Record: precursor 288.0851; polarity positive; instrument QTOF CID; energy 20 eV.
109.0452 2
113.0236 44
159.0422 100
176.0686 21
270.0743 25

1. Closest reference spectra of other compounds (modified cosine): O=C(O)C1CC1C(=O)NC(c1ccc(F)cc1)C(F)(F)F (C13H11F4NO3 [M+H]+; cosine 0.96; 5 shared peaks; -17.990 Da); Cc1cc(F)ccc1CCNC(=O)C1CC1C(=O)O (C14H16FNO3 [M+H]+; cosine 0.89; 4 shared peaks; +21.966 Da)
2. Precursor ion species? [M+H]+
3. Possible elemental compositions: C13H12F3NO3 (+3.1 ppm), C8H13ClF3N5O (+6.1 ppm), C9H19FNO4PS (+7.6 ppm); 40 CHNOPSFCl formulas within 10 ppm
4. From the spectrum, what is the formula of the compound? C13H12F3NO3
5. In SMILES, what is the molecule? O=C(O)C1CC1C(=O)NC(c1ccccc1)C(F)(F)F
